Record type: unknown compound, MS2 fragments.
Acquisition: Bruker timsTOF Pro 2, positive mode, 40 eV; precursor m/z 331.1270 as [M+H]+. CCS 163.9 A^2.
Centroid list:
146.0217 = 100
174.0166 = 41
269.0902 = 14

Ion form [M+H]+; neutral M computed as 331.1270 - 1.0073 = 330.1197.
Mass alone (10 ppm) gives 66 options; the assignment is C15H17F3N2O3, error +1.8 ppm, RDBE 7.
Major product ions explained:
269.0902 C13H12F3N2O+, loss of C2H6O2
174.0166 C7H3F3NO+, loss of C8H15NO2
146.0217 C6H3F3N+, loss of C9H15NO3
Explained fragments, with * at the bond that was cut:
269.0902 *CC1CCCN(C(=O)c2ncccc2C(F)(F)F)C1
174.0166 *C(=O)c1ncccc1C(F)(F)F
146.0217 *c1ncccc1C(F)(F)F
Correct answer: O=C(O)CCC1CCCN(C(=O)c2ncccc2C(F)(F)F)C1 with formula C15H17F3N2O3
